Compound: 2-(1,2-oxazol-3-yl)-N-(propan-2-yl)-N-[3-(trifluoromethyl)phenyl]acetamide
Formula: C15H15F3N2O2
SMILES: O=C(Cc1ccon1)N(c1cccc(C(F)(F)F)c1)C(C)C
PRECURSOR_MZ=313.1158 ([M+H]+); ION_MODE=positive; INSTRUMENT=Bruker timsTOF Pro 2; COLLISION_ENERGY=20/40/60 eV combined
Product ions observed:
strong (>30%): 271.070 110.024 82.029 162.053 313.117
medium (5-30%): 204.100 253.060 142.047
